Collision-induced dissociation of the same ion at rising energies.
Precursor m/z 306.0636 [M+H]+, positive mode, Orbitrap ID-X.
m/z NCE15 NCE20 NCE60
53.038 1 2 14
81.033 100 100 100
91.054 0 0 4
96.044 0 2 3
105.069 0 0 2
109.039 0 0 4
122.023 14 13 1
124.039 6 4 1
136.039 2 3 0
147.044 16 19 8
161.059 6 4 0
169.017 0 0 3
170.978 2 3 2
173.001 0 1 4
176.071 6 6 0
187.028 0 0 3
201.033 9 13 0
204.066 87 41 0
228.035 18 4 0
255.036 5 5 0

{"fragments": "204.066 C11H10NO3+, 122.023 C6H4NO2+, 81.033 C5H5O+, 53.038 C4H5+", "formula": "C14H12ClN3O3", "smiles": "O=C(NCc1ccco1)c1ccc(Cn2cc(Cl)cn2)o1"}
